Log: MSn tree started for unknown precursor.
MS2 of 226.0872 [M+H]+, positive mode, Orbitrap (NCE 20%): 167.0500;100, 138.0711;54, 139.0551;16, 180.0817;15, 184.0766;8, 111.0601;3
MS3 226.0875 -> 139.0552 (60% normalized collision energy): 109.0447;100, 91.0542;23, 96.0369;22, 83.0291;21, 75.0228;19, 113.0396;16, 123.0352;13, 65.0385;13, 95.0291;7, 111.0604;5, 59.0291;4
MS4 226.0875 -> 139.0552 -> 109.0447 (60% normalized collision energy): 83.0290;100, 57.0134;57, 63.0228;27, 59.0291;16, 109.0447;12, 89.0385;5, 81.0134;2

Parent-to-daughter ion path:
C11H13FNO3+ -(C3H5NO2)-> C8H8FO+ -(CH2O)-> C7H6F+
Formula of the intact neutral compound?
C11H12FNO3
Best-matching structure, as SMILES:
CC(=O)NC(C(=O)O)c1ccc(F)c(C)c1
